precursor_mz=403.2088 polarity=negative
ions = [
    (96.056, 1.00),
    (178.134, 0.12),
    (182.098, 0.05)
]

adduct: [M+Cl]-
formula: C19H30F2N4O
fragments: 178.134 C10H16N3-, 96.056 C4H6N3-
groups: urea, pyrazole
smiles: Cc1cn(C2CCCCC2)nc1NC(=O)NC(C)C1CCC(F)(F)CC1
instrument: Orbitrap ID-X
collision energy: 60% (normalized)
